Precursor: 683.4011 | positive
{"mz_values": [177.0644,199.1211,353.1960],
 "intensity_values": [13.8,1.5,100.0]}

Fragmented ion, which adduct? [2M+Na]+. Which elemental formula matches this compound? C18H26N4O2. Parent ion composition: C36H52N8NaO4+. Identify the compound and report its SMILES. CC1CN(C)c2ccccc2CN1C(=O)NCCNC(=O)C1CC1. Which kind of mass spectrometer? Bruker timsTOF Pro 2. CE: 20/40/60 eV combined. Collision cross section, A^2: 257.9.
